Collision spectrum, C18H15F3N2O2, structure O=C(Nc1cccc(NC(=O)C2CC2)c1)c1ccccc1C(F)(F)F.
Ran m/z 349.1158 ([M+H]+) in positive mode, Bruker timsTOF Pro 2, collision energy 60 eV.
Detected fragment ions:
65.040 4
69.034 5 C4H5O+
90.034 5 C6H4N+
92.050 29
95.030 5
115.055 4
117.058 8 C8H7N+
130.065 3 C9H8N+
145.027 100 C7H4F3+
166.066 8
173.022 47 C8H4F3O+
192.069 3
193.077 3
213.083 6
221.072 4
241.078 8
CCS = 179.2
